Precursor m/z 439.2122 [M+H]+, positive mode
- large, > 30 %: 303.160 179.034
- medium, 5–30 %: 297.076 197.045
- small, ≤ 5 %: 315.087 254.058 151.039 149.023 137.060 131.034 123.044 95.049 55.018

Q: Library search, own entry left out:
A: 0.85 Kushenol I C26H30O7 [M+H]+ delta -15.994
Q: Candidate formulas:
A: C22H26F4N4O (+1.5 ppm), C26H30O6 (+1.6 ppm), C17H35N4O5PS (-3.8 ppm), C15H29F2N8O3P (-4.4 ppm); 73 CHNOPSFCl formulas within 5 ppm
Q: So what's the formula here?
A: C26H30O6
Q: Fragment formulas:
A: 303.160 C18H23O4+; 297.076 C17H13O5+; 179.034 C9H7O4+; 151.039 C8H7O3+
Q: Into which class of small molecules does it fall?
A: Phenylpropanoids and polyketides > Flavonoids > Flavans
Q: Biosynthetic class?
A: Shikimates and Phenylpropanoids / Flavonoids / Flavanones
Q: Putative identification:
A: Kurarinone
Q: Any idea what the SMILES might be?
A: C=C(C)C(CC=C(C)C)Cc1c(O)cc(OC)c2c1OC(c1ccc(O)cc1O)CC2=O
Q: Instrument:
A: Orbitrap ID-X
Q: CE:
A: stepped or merged NCE 20/30/60
